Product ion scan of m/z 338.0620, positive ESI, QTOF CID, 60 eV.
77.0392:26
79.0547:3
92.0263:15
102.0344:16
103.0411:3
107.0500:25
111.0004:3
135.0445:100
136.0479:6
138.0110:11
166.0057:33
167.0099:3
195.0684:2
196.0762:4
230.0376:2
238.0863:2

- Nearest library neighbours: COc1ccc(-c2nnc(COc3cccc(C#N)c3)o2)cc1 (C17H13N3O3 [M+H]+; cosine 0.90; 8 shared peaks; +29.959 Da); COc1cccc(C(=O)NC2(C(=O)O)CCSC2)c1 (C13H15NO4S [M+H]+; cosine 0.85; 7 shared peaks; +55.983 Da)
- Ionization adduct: [M+H]+
- Which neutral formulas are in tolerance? C13H17ClFNO4S (-1.1 ppm), C16H16ClNO3S (+2.3 ppm), C12H6F3N7O2 (+3.6 ppm), C8H17F2N3O5S2 (-9.0 ppm); 98 CHNOPSFCl formulas within 10 ppm
- Suggest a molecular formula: C16H16ClNO3S
- Identify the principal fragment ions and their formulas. 166.0057 C8H5ClNO+; 135.0445 C8H7O2+; 77.0392 C6H5+
- Motif-indicating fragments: 135.0445 = methylenedioxybenzyl or methoxybenzoyl, 77.0392 = phenyl
- In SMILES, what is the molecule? COc1ccc(C(=O)Nc2ccc(Cl)c(CS(C)=O)c2)cc1
- Can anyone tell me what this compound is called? N-[4-chloro-3-(methanesulfinylmethyl)phenyl]-4-methoxybenzamide
